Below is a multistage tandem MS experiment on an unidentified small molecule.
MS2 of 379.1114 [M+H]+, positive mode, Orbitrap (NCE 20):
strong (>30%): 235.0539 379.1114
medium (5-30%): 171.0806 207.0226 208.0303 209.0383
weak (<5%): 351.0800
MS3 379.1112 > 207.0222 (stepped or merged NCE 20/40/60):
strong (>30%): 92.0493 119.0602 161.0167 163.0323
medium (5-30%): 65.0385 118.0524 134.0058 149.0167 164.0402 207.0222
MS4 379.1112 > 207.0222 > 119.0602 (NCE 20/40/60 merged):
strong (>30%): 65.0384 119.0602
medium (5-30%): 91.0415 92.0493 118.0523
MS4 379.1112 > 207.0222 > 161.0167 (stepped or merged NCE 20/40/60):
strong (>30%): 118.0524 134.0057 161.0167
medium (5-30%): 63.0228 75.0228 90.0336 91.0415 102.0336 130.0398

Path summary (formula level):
C21H19N2O3S+ -(C12H12O)-> C9H7N2O2S+ -(C2O2S)-> C7H7N2+
C21H19N2O3S+ -(C12H12O)-> C9H7N2O2S+ -(CH2O2)-> C8H5N2S+
1. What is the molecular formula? C21H18N2O3S
2. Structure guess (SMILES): O=C(O)Cn1c(SCCOc2cccc3ccccc23)nc2ccccc21
